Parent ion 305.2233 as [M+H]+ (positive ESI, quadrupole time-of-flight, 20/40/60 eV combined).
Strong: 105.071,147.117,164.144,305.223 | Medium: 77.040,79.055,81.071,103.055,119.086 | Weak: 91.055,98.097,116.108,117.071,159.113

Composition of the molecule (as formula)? C18H28N2O2. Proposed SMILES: Cc1cccc(C(C)(C)CNC(=O)NC2CCC(O)CC2)c1.
